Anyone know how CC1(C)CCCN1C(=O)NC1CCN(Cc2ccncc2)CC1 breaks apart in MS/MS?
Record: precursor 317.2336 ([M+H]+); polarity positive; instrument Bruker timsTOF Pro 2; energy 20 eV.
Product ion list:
  218.1296 999 "C12H16N3O+"
  317.2340 963 "C18H29N4O+"
  126.0923 227 "C7H12NO+"
  100.1129 113 "C6H14N+"
  175.1243 28 "C11H15N2+"
  84.0818 26 "C5H10N+"
Collision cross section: 177.8
